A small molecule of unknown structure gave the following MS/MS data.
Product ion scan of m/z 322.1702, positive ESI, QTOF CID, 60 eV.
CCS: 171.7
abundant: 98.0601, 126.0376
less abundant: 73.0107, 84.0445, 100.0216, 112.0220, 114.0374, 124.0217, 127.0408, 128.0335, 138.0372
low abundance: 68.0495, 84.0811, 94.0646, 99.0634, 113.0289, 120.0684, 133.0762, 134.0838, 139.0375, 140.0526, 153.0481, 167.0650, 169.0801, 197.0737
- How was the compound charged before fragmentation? [M+H]+
- What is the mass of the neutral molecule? 321.1623
- What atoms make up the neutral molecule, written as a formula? C15H23N5OS
- double_bond_equivalents: 7
- Deduced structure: n1c(C)csc1C1CN(Cc2ncnn2CC(C)C)CCO1
- What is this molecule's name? 2-(4-methyl-1,3-thiazol-2-yl)-4-{[1-(2-methylpropyl)-1H-1,2,4-triazol-5-yl]methyl}morpholine
